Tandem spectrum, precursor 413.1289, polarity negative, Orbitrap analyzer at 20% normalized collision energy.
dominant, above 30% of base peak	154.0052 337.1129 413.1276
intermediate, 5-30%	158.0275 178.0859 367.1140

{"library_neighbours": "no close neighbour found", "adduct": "[M-H]-", "candidate_formulas": "C15H26O13 (-2.8 ppm), C12H26F3N2O8P (-4.1 ppm), C19H27ClN2O4S (-4.4 ppm); 94 CHNOPSFCl formulas within 5 ppm", "formula": "C19H27ClN2O4S", "fragments": "337.1129 C17H22ClN2OS-, 178.0859 C10H12NO2-, 158.0275 C6H8NO2S-", "smiles": "COC(=O)C(CCSC)NC(=O)C(CC(C)C)NC(=O)c1ccc(Cl)cc1"}
